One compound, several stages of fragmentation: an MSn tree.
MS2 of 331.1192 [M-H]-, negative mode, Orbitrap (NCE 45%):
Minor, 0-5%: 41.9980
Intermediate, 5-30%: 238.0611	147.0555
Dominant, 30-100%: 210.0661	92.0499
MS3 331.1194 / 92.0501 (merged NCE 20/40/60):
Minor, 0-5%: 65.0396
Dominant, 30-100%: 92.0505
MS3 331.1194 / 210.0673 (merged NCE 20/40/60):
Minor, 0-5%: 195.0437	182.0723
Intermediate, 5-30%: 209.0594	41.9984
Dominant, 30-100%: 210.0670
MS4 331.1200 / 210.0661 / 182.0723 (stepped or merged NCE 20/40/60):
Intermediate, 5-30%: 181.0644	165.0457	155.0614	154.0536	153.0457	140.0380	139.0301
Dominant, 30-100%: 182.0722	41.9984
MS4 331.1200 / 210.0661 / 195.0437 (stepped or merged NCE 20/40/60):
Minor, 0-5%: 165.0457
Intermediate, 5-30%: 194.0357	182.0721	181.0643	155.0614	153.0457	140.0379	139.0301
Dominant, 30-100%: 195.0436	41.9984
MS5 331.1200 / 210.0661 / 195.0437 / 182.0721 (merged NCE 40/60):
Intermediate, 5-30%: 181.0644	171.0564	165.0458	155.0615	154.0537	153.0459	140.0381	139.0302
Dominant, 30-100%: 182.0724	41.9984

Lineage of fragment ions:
C19H15N4O2-, minus C13H9N3O2 gives C6H6N-
C19H15N4O2-, minus C7H7NO gives C12H8N3O-, minus CO gives C11H8N3-
C19H15N4O2-, minus C7H7NO gives C12H8N3O-, minus CH3 gives C11H5N3O-
Proposed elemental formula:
C19H16N4O2
What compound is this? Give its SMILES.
Cc1ccc2ncc3c(=O)n(CC(=O)Nc4ccccc4)[nH]c3c2c1
Identified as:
2-{8-METHYL-3-OXO-2H,3H,5H-PYRAZOLO[4,3-C]QUINOLIN-2-YL}-N-PHENYLACETAMIDE
